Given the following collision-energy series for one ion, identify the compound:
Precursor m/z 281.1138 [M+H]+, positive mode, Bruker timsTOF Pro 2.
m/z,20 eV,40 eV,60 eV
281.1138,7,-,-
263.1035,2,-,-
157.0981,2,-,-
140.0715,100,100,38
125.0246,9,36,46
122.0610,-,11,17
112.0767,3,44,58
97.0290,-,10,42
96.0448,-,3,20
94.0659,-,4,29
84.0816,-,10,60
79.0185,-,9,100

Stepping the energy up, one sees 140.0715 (C7H10NO2+) lose its lead to 79.0185 (C5H3O+).
Formula: C13H16N2O5
Smiles: N(Cc1ccc(C(=O)O)o1)C(=O)C1CCN(C)C(=O)C1
